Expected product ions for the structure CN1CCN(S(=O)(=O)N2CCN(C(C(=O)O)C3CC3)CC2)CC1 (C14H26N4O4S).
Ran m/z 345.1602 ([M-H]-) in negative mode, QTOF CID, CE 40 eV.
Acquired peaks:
tall: 165.103 [C9H13N2O-]; 178.065 [C5H12N3O2S-]; 301.171 [C13H25N4O2S-]. medium: 64.971 [HO2S-]; 78.973 [HNO2S-]; 91.982 [CH2NO2S-]; 96.081 [C6H10N-]; 149.038 [C4H9N2O2S-]; 163.055; 167.082 [C8H11N2O2-]; 201.072 [C8H13N2O2S-]; 203.084; 245.060 [C9H13N2O4S-]; 247.123 [C9H19N4O2S-]; 345.158 [C14H25N4O4S-]. short: 80.965.
Ion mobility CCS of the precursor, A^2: 179.4
